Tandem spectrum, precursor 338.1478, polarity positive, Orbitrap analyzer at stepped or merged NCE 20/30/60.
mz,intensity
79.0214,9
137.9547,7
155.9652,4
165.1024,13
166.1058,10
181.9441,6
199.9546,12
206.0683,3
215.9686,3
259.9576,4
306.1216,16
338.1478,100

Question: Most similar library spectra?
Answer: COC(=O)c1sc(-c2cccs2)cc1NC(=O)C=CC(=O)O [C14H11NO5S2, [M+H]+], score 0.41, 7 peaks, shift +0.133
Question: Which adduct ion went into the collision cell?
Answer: [M+Na]+
Question: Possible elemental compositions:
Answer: C17H21N3O3 (+0.9 ppm), C14H22FN3O4 (-2.7 ppm), C14H28ClF2NS (-4.2 ppm); 17 CHNOPSFCl formulas within 5 ppm
Question: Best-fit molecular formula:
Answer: C17H21N3O3
Question: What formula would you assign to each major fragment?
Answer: 306.1216 C16H17N3NaO2+
Question: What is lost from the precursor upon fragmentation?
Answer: CH4O (methanol) to 306.1216
Question: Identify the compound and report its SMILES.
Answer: COC1(C(=O)Nc2cc(C)n(-c3ccccc3)n2)CCOCC1
